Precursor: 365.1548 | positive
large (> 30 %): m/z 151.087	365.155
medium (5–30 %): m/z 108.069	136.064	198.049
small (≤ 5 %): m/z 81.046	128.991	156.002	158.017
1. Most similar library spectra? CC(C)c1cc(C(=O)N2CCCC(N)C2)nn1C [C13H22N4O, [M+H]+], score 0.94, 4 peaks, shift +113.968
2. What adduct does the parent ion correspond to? [M+H]+
3. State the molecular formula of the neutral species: C18H22ClFN4O
4. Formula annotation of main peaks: 198.049 C10H10ClFN+; 151.087 C8H11N2O+; 108.069 C6H8N2+
5. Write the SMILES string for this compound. c1(C(C)C)cc(C(=O)NC2CCN(c3ccc(Cl)c(F)c3)C2)nn1C
6. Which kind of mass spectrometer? Bruker timsTOF Pro 2
7. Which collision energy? stepped 20/40/60 eV
8. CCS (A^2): 192.8
